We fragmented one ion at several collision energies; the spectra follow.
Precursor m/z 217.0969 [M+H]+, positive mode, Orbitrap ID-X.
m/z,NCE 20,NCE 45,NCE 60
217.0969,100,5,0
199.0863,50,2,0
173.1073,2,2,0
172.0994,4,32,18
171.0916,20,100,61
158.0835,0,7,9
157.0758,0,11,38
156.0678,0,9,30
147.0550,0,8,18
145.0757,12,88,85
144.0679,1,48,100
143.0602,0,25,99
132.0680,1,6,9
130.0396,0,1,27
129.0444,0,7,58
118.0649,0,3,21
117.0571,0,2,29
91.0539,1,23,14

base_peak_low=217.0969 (C12H13N2O2+); base_peak_high=144.0679 (C9H8N2+)
formula: C12H12N2O2
smiles: c1ccc2ncc(CC(C)C(=O)O)nc2c1
